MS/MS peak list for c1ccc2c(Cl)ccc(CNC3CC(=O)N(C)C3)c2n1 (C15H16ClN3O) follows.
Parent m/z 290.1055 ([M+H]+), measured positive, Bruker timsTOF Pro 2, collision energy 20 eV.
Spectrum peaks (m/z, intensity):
mz,intensity,formula
98.060,334,C5H8NO+
176.027,999,C10H7ClN+
193.053,211,C10H10ClN2+
290.106,67,C15H17ClN3O+
CCS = 161.5
